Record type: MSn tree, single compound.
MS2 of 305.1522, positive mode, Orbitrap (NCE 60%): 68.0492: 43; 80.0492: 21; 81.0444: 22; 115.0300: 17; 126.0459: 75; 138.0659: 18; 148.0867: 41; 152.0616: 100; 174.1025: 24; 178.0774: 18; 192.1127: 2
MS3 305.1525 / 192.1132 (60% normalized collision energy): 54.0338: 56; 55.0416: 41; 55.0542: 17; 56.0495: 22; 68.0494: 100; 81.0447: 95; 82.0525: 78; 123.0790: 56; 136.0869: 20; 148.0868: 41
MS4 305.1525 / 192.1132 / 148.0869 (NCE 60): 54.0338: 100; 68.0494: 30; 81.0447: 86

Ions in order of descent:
C14H18FN6O+, minus C4H4FN3 gives C10H14N3O+, minus C2H4O gives C8H10N3+
Selected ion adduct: [M+H]+
What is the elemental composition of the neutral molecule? C14H17FN6O
SMILES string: Fc1cnc(NCC2CCC(c3nc(C4CC4)n[nH]3)O2)nc1
